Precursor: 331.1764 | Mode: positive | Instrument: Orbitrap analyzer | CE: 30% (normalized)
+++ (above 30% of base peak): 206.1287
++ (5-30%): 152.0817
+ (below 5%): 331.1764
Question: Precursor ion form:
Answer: [M+H]+
Question: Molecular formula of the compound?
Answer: C17H22N4O3
Question: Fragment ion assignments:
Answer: 206.1287 C11H16N3O+; 152.0817 C7H10N3O+
Question: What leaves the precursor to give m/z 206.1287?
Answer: C6H7NO2
Question: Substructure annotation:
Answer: methoxy; pyridine; piperidine; pyrimidine
Question: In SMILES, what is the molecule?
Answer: COc1cc(N2CCCC(COc3cccc(OC)n3)C2)ncn1
